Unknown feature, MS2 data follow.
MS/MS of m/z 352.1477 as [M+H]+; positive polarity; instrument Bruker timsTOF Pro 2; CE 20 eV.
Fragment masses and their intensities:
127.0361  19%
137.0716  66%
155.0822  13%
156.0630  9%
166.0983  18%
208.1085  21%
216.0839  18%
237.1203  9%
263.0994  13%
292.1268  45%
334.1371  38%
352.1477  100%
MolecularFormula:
C17H19F2N3O3
Functional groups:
carboxylic acid, amide, benzene ring, pyrazole, aryl fluoride
Propose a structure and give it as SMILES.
CC(C)c1cc(C(=O)N(CCC(=O)O)Cc2cccc(F)c2F)n[nH]1
